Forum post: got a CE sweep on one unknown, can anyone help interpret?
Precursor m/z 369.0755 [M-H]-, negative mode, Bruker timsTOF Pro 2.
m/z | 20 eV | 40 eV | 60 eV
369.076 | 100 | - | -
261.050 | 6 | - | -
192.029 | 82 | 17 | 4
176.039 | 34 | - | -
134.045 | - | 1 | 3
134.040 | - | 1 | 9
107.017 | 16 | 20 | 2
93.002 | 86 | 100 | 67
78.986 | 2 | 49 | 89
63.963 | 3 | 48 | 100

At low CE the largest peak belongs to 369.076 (C16H18FN2O3S2-); by high CE, 63.963 (O2S-) is largest.
- Which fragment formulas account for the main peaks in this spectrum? 192.029 C10H7FNS-; 176.039 C6H10NO3S-; 107.017 C3H7O2S-; 93.002 C2H5O2S-; 78.986 CH3O2S-; 63.963 O2S-
- Predicted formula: C16H19FN2O3S2
- Proposed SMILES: CCS(=O)(=O)CC(C)NC(=O)c1cnc(Cc2ccc(F)cc2)s1
